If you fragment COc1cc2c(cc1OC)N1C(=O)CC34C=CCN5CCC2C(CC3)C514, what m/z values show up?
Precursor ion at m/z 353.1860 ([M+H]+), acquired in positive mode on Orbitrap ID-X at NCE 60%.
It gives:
**+++ > 30 %** 266.1175 / 190.0862 / 161.0833 / 158.0963 / 148.1119 / 132.0805 / 120.0805 / 118.0649 / 117.0571
**++ 5–30 %** 353.1864 / 337.1549 / 192.1019 / 160.0756 / 146.0964 / 133.0883 / 106.0649
